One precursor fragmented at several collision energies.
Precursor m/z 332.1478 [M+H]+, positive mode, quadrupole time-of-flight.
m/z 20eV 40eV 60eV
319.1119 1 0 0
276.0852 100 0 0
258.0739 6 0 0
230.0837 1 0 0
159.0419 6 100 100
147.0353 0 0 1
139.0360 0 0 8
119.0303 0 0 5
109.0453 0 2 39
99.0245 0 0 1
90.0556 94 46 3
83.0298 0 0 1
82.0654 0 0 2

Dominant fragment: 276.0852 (C12H13F3NO3+) at low energy, 159.0419 (C8H6F3+) at high energy.
Fragments	276.0852 C12H13F3NO3+; 159.0419 C8H6F3+; 109.0453 C7H6F+; 90.0556 C3H8NO2+
Formula	C16H20F3NO3
Smiles	CN(CC(=O)OC(C)(C)C)C(=O)Cc1ccc(C(F)(F)F)cc1
